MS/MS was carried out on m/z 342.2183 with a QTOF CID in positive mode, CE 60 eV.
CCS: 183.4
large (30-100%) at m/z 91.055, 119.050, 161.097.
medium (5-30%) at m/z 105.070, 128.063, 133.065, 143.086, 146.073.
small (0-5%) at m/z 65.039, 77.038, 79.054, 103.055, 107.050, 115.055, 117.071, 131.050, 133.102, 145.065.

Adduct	[M+H]+
Candidate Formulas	C20H27N3O2 (+2.0 ppm), C10H28FN9OS (-3.3 ppm), C12H31N5O4S (+4.0 ppm), C25H27N (-9.7 ppm); 30 CHNOPSFCl formulas within 10 ppm
Formula	C20H27N3O2
Fragments	161.097 C11H13O+, 119.050 C8H7O+, 91.055 C7H7+
Diagnostic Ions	91.055 = benzyl/tropylium; 77.038 = phenyl
Smiles	CCn1ccnc1C1OCCC1NCc1ccc2c(c1)CC(C)(C)O2
